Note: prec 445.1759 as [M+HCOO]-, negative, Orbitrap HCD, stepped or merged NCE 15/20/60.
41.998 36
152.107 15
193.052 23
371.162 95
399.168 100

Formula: C20H25ClN6O
Precursor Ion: C21H26ClN6O3-
Class: Indoles
Smiles: O=C(CC1(Cn2cnnn2)CCCCC1)NCCc1c[nH]c2ccc(Cl)cc12
